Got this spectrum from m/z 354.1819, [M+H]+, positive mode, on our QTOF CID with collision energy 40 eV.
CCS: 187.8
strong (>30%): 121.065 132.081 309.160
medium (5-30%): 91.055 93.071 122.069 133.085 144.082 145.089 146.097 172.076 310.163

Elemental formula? C20H23N3O3. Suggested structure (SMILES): COc1ccccc1CNC(=O)CN1CCc2ccccc2C1C(N)=O.
